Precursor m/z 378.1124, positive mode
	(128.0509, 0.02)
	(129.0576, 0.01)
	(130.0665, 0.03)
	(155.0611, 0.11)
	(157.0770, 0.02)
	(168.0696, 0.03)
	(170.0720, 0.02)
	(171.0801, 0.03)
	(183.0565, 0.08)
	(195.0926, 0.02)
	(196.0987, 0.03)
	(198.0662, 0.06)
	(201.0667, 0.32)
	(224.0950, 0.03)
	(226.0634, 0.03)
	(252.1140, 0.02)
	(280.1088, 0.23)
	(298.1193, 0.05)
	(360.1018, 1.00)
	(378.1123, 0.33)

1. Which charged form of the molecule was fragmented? [M+H]+
2. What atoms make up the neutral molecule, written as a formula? C17H19N3O5S
3. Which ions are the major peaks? 360.1018 C17H18N3O4S+, 298.1193 C16H16N3O3+, 280.1088 C16H14N3O2+, 201.0667 C11H9N2O2+, 198.0662 C11H8N3O+, 183.0565 C11H7N2O+, 171.0801 C12H11O+, 155.0611 C10H7N2+
4. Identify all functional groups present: carboxylic acid; amide; sulfone; benzene ring; pyrazole
5. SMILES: CS(=O)(=O)C1(C(=O)NCc2cccc(-n3ccc(C(=O)O)n3)c2)CCC1
6. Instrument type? Bruker timsTOF Pro 2
7. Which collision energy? stepped 20/40/60 eV
8. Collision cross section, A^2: 178.9
